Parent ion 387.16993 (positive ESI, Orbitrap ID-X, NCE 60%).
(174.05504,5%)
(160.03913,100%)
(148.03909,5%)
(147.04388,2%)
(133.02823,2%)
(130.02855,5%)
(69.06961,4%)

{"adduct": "[M+H]+", "neutral_mass": "386.1630", "formula": "C24H22N2O3", "fragments": "174.05504 C10H8NO2+, 160.03913 C9H6NO2+, 148.03909 C8H6NO2+", "smiles": "CC(C)CC(C(=O)Nc1ccc2ccccc2c1)N1C(=O)c2ccccc2C1=O"}
